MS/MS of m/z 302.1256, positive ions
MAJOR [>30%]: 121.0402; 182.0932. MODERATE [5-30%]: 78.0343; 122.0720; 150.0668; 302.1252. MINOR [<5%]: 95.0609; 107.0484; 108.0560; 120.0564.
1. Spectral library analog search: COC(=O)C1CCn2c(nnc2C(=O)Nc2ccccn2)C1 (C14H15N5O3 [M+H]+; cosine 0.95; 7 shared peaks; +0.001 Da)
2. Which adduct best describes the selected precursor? [M+H]+
3. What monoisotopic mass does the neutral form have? 301.1175
4. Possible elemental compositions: C11H22ClF2N3S (-2.6 ppm), C14H15N5O3 (+2.8 ppm), C9H16ClN9O (+5.6 ppm); 33 CHNOPSFCl formulas within 10 ppm
5. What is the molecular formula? C14H15N5O3
6. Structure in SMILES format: COC(=O)C1CCc2nnc(C(=O)Nc3ccccn3)n2C1
7. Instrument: Bruker timsTOF Pro 2
8. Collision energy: stepped 20/40/60 eV
9. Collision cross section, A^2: 167.3
